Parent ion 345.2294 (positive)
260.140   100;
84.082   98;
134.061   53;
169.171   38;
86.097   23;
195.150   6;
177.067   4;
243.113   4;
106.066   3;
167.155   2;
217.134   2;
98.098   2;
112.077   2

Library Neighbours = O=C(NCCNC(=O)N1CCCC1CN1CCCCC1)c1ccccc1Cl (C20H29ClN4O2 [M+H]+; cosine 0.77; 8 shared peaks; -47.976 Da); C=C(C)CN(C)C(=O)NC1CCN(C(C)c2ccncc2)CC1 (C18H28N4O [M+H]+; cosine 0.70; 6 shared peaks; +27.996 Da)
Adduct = [M+H]+
Candidate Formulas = C16H29FN4O3 (-0.7 ppm), C19H28N4O2 (+2.6 ppm), C18H33ClN2O2 (-2.7 ppm), C14H28F4N4O (+6.4 ppm), C17H27F3N4 (+9.7 ppm); 22 CHNOPSFCl formulas within 10 ppm
Formula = C19H28N4O2
Neutral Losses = C5H11N (piperidine) to 260.140
Groups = amide, tertiary amine, urea, benzene ring, piperidine, pyrrolidine
Smiles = N1(C(=O)NCc2cccc(C(N)=O)c2)CCCC1CN1CCCCC1
Instrument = Bruker timsTOF Pro 2
Collision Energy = 40 eV
Ccs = 178.4
